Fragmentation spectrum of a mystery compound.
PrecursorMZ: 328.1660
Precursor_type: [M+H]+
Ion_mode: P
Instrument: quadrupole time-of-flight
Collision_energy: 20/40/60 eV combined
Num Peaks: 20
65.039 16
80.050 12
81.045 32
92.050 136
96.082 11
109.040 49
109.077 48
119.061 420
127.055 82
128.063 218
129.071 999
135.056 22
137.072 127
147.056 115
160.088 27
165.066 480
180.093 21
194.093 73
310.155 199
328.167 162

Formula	C18H21N3O3
Groups	amide, alcohol, benzene ring, pyrazole
Smiles	O=C(NCC1(O)Cc2ccccc2C1)c1c[nH]nc1C1CCOC1
